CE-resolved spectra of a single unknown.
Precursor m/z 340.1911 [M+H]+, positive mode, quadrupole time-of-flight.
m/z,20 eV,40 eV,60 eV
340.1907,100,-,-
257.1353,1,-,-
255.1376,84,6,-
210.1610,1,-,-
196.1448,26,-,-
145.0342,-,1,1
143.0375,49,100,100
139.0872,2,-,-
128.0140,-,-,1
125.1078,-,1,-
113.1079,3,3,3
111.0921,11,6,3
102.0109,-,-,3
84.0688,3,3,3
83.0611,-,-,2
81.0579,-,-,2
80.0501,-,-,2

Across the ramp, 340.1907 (C16H27ClN5O+) is the base peak at the low end and 143.0375 (C6H8ClN2+) at the high end.
1. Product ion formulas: 255.1376 C12H20ClN4+; 196.1448 C10H18N3O+; 143.0375 C6H8ClN2+; 111.0921 C6H11N2+
2. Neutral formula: C16H26ClN5O
3. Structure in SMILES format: Cc1nn(C)c(CN2CCN(C(C)C(=O)NC3CC3)CC2)c1Cl
